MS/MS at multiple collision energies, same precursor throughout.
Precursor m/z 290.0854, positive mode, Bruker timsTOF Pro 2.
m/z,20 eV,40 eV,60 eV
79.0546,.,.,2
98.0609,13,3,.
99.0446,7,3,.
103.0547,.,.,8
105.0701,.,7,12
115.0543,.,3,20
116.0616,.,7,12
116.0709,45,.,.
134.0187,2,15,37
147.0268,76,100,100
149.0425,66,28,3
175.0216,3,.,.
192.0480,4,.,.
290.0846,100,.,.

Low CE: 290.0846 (C15H16NO3S+) most intense. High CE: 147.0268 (C9H7S+) most intense.
Which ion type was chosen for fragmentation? [M+H]+. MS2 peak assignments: 149.0425 C9H9S+, 147.0268 C9H7S+, 134.0187 C8H6S+, 116.0709 C5H10NO2+, 98.0609 C5H8NO+. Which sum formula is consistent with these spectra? C15H15NO3S. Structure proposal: O=C(Cc1csc2ccccc12)NC1CC(C(=O)O)C1.
